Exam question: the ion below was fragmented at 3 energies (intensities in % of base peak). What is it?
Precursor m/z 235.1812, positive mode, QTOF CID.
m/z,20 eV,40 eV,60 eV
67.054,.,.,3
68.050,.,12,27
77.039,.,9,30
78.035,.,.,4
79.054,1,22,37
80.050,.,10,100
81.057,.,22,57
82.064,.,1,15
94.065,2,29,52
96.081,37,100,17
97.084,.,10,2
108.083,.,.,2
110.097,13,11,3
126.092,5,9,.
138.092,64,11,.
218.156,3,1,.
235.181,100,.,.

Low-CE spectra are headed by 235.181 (C14H23N2O+); high-CE spectra are headed by 80.050 (C5H6N+).
adduct	[M+H-2H2O]+
formula	C14H26N2O3
smiles	C1CCCN(C(C)C(=O)N(CCC)CC(=O)O)CC1
